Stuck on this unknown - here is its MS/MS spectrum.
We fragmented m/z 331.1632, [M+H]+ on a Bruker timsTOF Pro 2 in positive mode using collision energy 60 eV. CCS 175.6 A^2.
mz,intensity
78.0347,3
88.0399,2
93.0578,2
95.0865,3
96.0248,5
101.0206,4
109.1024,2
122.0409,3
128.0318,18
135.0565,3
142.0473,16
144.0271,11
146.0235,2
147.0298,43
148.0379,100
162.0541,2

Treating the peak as [M+H]+ leaves a neutral of 331.1632 - 1.0073 = 330.1559 Da.
Accurate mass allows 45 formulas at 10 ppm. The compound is C16H21F3N2O2 (+1.2 ppm, 6 rings plus double bonds).
Key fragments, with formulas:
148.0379 C6H5F3N+, loss of C10H17NO2
147.0298 C6H4F3N+, loss of C10H18NO2
95.0865 C7H11+, loss of C9H11F3N2O2
Cleavage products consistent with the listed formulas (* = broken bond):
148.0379 *c1ccncc1C(F)(F)F
147.0298 *c1ccncc1C(F)(F)F
95.0865 *C1(*)CCCCCC1
So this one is N-[(1-hydroxycycloheptyl)methyl]-N-methyl-3-(trifluoromethyl)pyridine-4-carboxamide, C16H21F3N2O2, with SMILES CN(CC1(O)CCCCCC1)C(=O)c1ccncc1C(F)(F)F.
